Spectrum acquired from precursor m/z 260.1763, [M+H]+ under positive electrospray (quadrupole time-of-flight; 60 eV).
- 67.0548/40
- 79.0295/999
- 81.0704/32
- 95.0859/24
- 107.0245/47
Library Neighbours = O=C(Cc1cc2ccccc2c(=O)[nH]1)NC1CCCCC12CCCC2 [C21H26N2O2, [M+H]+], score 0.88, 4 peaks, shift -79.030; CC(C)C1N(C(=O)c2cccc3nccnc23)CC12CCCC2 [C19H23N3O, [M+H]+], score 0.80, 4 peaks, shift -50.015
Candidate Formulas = C15H21N3O (+2.2 ppm), C12H22FN3O2 (-2.2 ppm), C10H21F4N3 (+7.2 ppm), C8H18FN9 (+8.1 ppm); 6 CHNOPSFCl formulas within 10 ppm
Formula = C15H21N3O
Fragments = 107.0245 C5H3N2O+, 81.0704 C6H9+, 79.0295 C4H3N2+, 67.0548 C5H7+
Smiles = O=C(c1cnccn1)N1CCC2(CCCCC2)CC1
